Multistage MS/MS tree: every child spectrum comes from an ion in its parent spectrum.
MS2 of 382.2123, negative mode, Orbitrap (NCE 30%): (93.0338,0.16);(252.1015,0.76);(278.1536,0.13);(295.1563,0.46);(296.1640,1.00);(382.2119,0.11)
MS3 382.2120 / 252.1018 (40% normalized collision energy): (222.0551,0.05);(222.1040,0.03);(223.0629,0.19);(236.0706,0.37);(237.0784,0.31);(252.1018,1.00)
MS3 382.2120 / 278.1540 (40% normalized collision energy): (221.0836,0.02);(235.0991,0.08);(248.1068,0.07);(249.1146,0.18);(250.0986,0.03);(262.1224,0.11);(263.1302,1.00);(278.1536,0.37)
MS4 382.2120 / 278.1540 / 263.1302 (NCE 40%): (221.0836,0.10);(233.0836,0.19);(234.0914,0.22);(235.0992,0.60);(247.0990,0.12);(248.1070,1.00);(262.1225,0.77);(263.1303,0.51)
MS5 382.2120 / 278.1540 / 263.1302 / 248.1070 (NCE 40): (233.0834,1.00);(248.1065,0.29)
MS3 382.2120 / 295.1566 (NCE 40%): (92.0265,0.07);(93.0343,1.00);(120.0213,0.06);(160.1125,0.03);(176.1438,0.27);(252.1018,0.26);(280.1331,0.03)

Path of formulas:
C22H28N3O3-, minus C6H14N2O gives C16H14NO2-
C22H28N3O3-, minus C3H8N2O2 gives C19H20NO-, minus CH3 gives C18H17NO-, minus CH3 gives C17H14NO-
C22H28N3O3-, minus C3H7N2O gives C19H21NO2-
- Which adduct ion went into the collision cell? [M-H]-
- Identify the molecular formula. C22H29N3O3
- Structure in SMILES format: CC(Oc1ccc(C(=O)Nc2c(C(C)C)cccc2C(C)C)cc1)C(=O)NN
